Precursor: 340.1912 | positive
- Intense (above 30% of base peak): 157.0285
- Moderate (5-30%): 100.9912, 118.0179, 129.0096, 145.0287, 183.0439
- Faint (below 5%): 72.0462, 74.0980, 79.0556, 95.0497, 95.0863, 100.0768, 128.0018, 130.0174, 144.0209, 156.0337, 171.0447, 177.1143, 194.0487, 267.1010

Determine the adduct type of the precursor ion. [M+H]+. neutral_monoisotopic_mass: 339.1826. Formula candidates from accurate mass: C14H31ClN3O2P (-0.9 ppm), C11H23F2N7O3 (+2.6 ppm), C13H29N3O5S (+3.3 ppm), C16H26ClN5O (+3.9 ppm); 33 CHNOPSFCl formulas within 10 ppm. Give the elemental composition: C16H26ClN5O. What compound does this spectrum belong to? 3-[1-(6-amino-5-chloropyrimidin-4-yl)piperidin-4-yl]-N,N-diethylpropanamide. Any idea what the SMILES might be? CCN(CC)C(=O)CCC1CCN(c2ncnc(N)c2Cl)CC1. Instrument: Bruker timsTOF Pro 2. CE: 60 eV.
